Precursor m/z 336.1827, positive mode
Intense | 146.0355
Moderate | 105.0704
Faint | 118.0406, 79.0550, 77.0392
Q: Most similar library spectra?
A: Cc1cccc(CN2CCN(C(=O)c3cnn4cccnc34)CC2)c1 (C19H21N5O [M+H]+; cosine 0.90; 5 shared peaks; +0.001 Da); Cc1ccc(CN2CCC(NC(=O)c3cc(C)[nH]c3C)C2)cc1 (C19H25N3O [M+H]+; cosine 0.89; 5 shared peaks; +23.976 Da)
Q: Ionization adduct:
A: [M+H]+
Q: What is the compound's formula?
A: C19H21N5O
Q: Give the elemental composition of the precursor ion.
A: C19H22N5O+
Q: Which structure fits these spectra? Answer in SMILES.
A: n1cc(C(=O)N2CCN(Cc3ccccc3C)CC2)c2ncccn12
Q: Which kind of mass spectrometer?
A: Bruker timsTOF Pro 2
Q: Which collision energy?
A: 40 eV
Q: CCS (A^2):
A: 182.6
